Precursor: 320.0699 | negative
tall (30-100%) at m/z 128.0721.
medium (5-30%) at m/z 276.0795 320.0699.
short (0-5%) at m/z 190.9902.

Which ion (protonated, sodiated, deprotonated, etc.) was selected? [M-H]-
Proposed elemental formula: C16H16ClNO4
Assigned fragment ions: 276.0795 C15H15ClNO2-; 190.9902 C10H4ClO2-; 128.0721 C6H10NO2-
SMILES: O=C(Cc1coc2cc(Cl)ccc12)NC(CC1CC1)C(=O)O
Which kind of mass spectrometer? Bruker timsTOF Pro 2
Energy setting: stepped 20/40/60 eV
CCS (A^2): 179.6
